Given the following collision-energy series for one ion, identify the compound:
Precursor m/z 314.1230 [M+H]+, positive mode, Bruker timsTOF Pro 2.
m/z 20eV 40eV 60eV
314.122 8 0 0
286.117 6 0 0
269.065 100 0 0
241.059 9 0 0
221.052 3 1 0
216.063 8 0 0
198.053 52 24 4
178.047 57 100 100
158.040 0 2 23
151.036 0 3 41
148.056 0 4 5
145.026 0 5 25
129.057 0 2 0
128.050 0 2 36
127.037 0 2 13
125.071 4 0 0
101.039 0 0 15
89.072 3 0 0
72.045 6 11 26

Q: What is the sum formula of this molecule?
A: C13H14F3N5O
Q: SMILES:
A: CN(C)C(=O)NCc1cn(-c2ccccc2C(F)(F)F)nn1
